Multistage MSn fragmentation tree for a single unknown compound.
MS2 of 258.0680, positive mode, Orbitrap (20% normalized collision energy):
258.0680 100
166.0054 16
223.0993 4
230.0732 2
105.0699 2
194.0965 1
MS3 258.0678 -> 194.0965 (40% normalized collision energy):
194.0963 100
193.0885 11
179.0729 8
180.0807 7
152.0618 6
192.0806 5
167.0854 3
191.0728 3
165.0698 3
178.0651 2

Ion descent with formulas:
C15H13ClNO+ -(CHClO)-> C14H12N+
- Precursor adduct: [M+H]+
- Predicted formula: C15H12ClNO
- Resolved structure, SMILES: Cc1ccc(C2=Nc3ccc(Cl)cc3OC2)cc1
